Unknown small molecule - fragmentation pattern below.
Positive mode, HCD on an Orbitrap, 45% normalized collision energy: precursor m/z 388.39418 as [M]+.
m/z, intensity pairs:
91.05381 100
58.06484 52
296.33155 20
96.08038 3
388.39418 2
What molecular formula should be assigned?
C27H50N+
Class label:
Phenylmethylamines
Q: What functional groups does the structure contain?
quaternary ammonium; benzene ring; long alkyl chain
Identify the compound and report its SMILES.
CCCCCCCCCCCCCCCCCC[N+](C)(C)Cc1ccccc1
Known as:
N-Benzyldimethylstearyl ammonium
